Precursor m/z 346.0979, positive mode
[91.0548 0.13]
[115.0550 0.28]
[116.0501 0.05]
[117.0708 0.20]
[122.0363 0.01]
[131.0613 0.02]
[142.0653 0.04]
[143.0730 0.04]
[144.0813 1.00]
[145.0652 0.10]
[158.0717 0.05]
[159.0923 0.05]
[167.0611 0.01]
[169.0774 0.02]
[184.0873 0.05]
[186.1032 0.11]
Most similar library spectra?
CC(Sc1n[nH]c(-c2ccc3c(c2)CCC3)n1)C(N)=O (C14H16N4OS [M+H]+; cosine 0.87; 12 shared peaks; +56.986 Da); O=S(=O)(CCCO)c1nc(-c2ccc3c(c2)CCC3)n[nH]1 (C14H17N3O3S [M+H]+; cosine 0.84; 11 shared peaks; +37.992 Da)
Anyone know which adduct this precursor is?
[M+H]+
Molecular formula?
C15H15N5O3S
Peak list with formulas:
117.0708 C9H9+, 115.0550 C9H7+, 91.0548 C7H7+
SMILES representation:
[nH]1nc(-c2ccc3c(c2)CCC3)nc1S(=O)(=O)Cc1noc(C)n1
MS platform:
Bruker timsTOF Pro 2
CE:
60 eV
CCS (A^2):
182.1
